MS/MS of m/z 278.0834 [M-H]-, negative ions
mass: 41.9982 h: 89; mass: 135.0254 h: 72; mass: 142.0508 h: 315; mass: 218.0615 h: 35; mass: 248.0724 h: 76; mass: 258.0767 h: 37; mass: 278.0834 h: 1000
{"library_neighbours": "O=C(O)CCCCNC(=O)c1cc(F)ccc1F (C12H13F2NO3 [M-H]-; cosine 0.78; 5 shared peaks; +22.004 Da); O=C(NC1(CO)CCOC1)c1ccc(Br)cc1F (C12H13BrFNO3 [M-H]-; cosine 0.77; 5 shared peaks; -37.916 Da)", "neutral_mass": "279.0907", "candidate_formulas": "C14H14FNO4 (0.0 ppm), C17H13NO3 (+4.1 ppm), C8H18N5O2PS (-4.3 ppm); 17 CHNOPSFCl formulas within 5 ppm", "formula": "C14H14FNO4", "fragments": "248.0724 C13H11FNO3-; 142.0508 C6H8NO3-; 41.9982 CNO-", "smiles": "O=C(NC1(CO)CCOC1)c1cc(F)cc2ccoc12", "instrument": "Orbitrap ID-X", "collision_energy": "NCE 20%"}
